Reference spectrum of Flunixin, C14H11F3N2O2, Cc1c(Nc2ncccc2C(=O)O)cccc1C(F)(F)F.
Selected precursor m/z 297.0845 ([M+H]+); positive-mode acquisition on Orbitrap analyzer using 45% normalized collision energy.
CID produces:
279.075 999
264.051 169
259.068 103
239.062 47
210.079 43
297.086 42
211.067 25
257.073 22
